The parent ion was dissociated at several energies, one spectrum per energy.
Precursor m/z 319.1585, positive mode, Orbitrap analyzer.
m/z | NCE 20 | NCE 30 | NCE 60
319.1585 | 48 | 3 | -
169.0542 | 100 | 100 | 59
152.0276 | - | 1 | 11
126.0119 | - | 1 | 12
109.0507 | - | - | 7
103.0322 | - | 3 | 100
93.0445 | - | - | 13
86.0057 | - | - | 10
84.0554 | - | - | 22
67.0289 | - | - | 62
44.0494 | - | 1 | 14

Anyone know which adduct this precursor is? [M+H]+. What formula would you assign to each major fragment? 169.0542 C6H9N4S+; 152.0276 C6H6N3S+; 126.0119 C4H4N3S+. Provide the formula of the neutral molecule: C16H22N4OS. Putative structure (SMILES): Cc1ccc(C(C)C)c(OCCSc2nc(N)cc(N)n2)c1. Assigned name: 6-amino-2-{[2-(2-isopropyl-5-methylphenoxy)ethyl]sulfanyl}-4-pyrimidinylamine.
